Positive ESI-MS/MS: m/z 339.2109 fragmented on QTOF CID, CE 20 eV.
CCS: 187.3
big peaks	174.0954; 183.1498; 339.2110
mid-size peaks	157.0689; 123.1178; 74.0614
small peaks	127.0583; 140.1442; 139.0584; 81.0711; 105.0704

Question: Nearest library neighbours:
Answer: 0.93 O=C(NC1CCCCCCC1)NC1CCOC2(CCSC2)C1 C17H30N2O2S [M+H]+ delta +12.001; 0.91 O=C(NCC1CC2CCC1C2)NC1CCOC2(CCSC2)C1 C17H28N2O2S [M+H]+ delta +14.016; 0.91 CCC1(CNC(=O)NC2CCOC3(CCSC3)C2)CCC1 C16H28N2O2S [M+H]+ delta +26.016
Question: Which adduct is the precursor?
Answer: [M+H]+
Question: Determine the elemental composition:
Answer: C18H30N2O2S
Question: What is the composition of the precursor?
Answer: C18H31N2O2S+
Question: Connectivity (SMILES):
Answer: O=C(NC1CCCC(C2CC2)C1)NC1CCOC2(CCSC2)C1
